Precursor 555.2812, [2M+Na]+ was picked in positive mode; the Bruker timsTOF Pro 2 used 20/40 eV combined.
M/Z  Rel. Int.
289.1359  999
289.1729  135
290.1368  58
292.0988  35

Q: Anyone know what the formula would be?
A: C14H22N2OS
